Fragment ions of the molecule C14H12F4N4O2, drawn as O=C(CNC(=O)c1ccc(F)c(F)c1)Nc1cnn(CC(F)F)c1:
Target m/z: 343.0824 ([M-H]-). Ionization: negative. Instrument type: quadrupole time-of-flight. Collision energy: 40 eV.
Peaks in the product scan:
+++ (above 30% of base peak): 113.021 152.032 196.022
++ (5-30%): 229.055 108.021 168.027 132.026 93.015
Collision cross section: 177.4
